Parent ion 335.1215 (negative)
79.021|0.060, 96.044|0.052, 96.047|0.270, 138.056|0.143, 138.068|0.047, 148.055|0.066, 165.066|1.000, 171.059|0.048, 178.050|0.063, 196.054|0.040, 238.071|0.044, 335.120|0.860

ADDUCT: [M-H]-
CANDIDATE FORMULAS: C17H18F2N2O3 (+0.7 ppm), C21H21O2P (+2.6 ppm), C14H25ClN2O3S (+4.0 ppm), C15H20N4O3S (+9.4 ppm); 63 CHNOPSFCl formulas within 10 ppm
FORMULA: C17H18F2N2O3
FRAGMENTS: 238.071 C12H10F2NO2-; 178.050 C9H8NO3-; 165.066 C8H9N2O2-; 148.055 C9H7FN-; 138.056 C7H8NO2-; 96.044 C5H6NO-
RDBE: 9
SMILES: O=C(CN1CC(O)CC1c1ccc(F)c(F)c1)NCc1ccco1
NAME: 2-[2-(3,4-difluorophenyl)-4-hydroxypyrrolidin-1-yl]-N-[(furan-2-yl)methyl]acetamide
INSTRUMENT: Bruker timsTOF Pro 2
COLLISION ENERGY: stepped 20/40/60 eV
CCS: 177.5
